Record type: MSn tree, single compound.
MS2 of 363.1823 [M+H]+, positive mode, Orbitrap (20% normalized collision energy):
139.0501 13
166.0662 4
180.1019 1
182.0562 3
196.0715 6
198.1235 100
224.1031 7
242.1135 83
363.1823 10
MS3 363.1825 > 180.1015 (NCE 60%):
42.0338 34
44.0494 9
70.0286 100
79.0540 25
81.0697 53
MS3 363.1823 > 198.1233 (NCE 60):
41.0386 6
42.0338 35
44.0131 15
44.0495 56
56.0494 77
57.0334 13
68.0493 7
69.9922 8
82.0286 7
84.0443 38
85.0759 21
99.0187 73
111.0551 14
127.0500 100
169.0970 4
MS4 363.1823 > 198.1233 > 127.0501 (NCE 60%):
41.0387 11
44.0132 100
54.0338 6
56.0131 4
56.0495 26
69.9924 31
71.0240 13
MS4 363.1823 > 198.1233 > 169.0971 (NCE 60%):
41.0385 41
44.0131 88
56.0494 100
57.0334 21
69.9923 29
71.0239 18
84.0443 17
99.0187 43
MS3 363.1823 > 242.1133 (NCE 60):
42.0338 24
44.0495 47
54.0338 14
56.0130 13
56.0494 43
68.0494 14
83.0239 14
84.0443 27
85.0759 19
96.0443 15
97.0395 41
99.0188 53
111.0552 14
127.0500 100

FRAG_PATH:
C18H24FN4O3+ -(C9H8FNO)-> C9H16N3O2+ -(C4H9N)-> C5H7N2O2+
C18H24FN4O3+ -(C9H8FNO)-> C9H16N3O2+ -(CH3N)-> C8H13N2O2+
formula	C18H23FN4O3
smiles	CCc1ccc(NC(=O)N2CCC3(C2)NC(=O)N(C(C)C)C3=O)cc1F
